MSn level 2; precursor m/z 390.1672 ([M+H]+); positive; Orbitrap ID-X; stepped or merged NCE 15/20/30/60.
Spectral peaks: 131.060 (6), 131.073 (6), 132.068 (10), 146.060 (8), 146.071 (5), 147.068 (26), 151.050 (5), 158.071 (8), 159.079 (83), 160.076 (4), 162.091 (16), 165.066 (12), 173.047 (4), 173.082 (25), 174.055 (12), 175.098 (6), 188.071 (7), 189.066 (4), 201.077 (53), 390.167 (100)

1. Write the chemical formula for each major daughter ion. 201.077 C10H9N4O+, 175.098 C9H11N4+, 173.082 C9H9N4+, 159.079 C9H9N3+, 158.071 C9H8N3+
2. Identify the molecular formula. C20H19N7O2
3. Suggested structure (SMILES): COc1ccc(-n2nnc(C(=O)NCc3ccnc(-n4ccnc4)c3)c2C)cc1
